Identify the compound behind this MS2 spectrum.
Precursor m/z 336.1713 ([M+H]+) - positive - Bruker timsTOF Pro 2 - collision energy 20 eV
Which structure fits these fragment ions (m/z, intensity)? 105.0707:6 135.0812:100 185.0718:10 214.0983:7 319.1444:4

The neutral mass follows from [M+H]+ as 336.1713 - 1.0073 = 335.1640 Da.
Of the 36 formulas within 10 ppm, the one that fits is C20H21N3O2 (+1.9 ppm, RDBE 12).
Interpretation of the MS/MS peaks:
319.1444 C20H19N2O2+, loss of ammonia (H3N)
214.0983 C12H12N3O+, loss of C8H10O
185.0718 C11H9N2O+, loss of C9H13NO
135.0812 C9H11O+, loss of C11H11N3O
105.0707 C8H9+, loss of C12H13N3O2
The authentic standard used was N-[(2-methoxy-4-methylphenyl)methyl]-5-methyl-1-phenyl-1H-pyrazole-3-carboxamide, C20H21N3O2, SMILES COc1cc(C)ccc1CNC(=O)c1cc(C)n(-c2ccccc2)n1.
